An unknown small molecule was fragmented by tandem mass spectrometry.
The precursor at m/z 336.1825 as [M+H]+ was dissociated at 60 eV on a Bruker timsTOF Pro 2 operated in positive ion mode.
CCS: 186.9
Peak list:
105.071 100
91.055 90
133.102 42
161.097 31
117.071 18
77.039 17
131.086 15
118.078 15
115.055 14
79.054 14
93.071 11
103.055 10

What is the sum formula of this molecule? C19H21N5O. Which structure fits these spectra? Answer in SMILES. C(=O)(Nc1ccnn1-c1ccc(C)nn1)c1cccc(C(C)(C)C)c1.
